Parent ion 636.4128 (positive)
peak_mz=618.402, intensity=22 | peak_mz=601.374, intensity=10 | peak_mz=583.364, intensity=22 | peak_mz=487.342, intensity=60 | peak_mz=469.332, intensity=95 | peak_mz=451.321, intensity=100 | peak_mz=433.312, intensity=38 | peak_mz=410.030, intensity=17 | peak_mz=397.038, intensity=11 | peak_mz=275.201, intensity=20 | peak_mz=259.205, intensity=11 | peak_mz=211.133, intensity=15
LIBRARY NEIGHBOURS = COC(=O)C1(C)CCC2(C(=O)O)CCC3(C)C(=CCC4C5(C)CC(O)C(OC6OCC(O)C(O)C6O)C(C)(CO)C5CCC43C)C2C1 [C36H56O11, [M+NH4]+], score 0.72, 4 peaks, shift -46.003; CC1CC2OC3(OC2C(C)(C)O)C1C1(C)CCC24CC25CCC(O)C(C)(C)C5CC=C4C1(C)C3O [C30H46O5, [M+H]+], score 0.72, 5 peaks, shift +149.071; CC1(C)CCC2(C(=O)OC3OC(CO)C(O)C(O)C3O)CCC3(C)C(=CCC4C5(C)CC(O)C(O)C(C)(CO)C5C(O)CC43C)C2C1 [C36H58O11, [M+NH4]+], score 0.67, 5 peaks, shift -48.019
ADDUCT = [M+NH4]+
NEUTRAL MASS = 618.3768
FORMULA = C35H54O9
PRECURSOR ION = C35H58NO9+
CLASS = Lipids and lipid-like molecules > Steroids and steroid derivatives > Cycloartanols and derivatives
SMILES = CC1CC2OC3(OC2C(C)(C)O)C1C1(C)CCC24CC25CCC(OC2OCC(O)C(O)C2O)C(C)(C)C5CC=C4C1(C)C3O
INSTRUMENT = Orbitrap ID-X
COLLISION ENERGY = NCE 20
